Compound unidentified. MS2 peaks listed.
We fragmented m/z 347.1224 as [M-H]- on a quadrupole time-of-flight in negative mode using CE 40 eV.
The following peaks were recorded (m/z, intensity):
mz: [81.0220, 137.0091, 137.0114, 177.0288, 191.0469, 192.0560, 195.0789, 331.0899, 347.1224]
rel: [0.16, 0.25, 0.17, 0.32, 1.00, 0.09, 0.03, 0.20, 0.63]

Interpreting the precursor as [M-H]- gives M = 347.1224 + 1.0073, i.e. 348.1297 Da.
My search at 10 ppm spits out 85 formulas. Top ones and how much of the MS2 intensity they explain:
C15H19F3N2O4 0.0 ppm, 100%
C13H16N8O4 +0.6 ppm, 100%
C10H17FN8O5 -2.6 ppm, 100%
C18H18F2N2O3 +3.2 ppm, 100%
Coverage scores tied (C18H18F2N2O3, C13H16N8O4); formula set to C18H18F2N2O3 (+3.2 ppm, RDBE 10).
Main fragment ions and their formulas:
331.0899 C17H13F2N2O3-, loss of CH4
192.0560 C9H8N2O3-, loss of C9H9F2
191.0469 C9H7N2O3-, loss of C9H10F2
177.0288 C8H5N2O3-, loss of C10H12F2
137.0114 C6H3NO3-, loss of C12H14F2N
81.0220 C4H3NO-, loss of C14H14F2NO2
Portions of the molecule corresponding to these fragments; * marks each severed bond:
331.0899 *Oc1cc(=O)[nH]cc1C(=O)N1CCC(c2c(F)cccc2F)CC1
137.0114 *Oc1cc(=O)[nH]cc1C(*)=O
Structure: COc1cc(=O)[nH]cc1C(=O)N1CCC(c2c(F)cccc2F)CC1 (C18H18F2N2O3).
